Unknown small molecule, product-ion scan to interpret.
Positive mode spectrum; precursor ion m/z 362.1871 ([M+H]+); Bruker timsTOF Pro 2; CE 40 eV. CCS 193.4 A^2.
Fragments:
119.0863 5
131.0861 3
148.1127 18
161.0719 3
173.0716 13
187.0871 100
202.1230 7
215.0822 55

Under [M+H]+, neutral M equals 362.1871 - 1.0073 = 361.1798 Da.
57 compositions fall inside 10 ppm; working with C22H23N3O2 (+2.2 ppm; RDBE 13).
Interpreting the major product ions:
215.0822 C12H11N2O2+, loss of C10H13N
202.1230 C13H16NO+, loss of C9H8N2O
187.0871 C11H11N2O+, loss of C11H13NO
173.0716 C10H9N2O+, loss of C12H15NO
148.1127 C10H14N+, loss of C12H10N2O2
Compound: Cc1cccc2c1CCN(C(=O)CCCc1nc3ccccc3c(=O)[nH]1)C2; Formula: C22H23N3O2
